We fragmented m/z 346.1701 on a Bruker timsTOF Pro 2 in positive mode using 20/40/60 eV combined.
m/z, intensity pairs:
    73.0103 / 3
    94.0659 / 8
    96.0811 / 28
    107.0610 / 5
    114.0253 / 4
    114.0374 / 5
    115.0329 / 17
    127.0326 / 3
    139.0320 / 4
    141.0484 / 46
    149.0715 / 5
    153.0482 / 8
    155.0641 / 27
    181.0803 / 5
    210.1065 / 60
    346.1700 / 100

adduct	[M+H]+
formula	C17H23N5OS
smiles	Cc1csc(N2CCN(CC(=O)NCc3ccccn3)CC2C)n1
name	2-[3-methyl-4-(4-methyl-1,3-thiazol-2-yl)piperazin-1-yl]-N-[(pyridin-2-yl)methyl]acetamide
